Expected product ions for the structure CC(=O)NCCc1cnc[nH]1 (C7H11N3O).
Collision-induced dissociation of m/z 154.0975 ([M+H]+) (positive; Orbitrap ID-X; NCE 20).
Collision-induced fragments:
# m/z (Th),intensity,label
95.060,1.00,C5H7N2+
112.087,0.32,C5H10N3+
154.098,0.32,C7H12N3O+
136.087,0.17,C7H10N3+
